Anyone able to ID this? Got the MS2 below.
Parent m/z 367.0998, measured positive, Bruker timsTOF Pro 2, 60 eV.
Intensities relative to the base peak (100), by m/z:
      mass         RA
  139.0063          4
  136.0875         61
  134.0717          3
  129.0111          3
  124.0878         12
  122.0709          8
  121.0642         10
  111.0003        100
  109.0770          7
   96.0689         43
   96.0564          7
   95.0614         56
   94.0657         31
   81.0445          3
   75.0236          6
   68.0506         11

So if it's [M+H]+, the molecule itself is 367.0998 - 1.0073 = 366.0925 Da.
formula_candidates=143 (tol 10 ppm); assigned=C16H19ClN4O2S; error=+2.2 ppm; rdbe=9
Observed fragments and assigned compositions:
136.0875 C7H10N3+, loss of C9H10ClNO2S
124.0878 C6H10N3+, loss of C10H10ClNO2S
122.0709 C6H8N3+, loss of C10H12ClNO2S
111.0003 C6H4Cl+, loss of C10H16N4O2S
68.0506 C4H6N+, loss of C12H14ClN3O2S
Here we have 3-chloro-N-[(3-cyclopropyl-1-methyl-1H-1,2,4-triazol-5-yl)methyl]-N-(prop-2-en-1-yl)benzene-1-sulfonamide, C16H19ClN4O2S, whose SMILES is C=CCN(Cc1nc(C2CC2)nn1C)S(=O)(=O)c1cccc(Cl)c1.
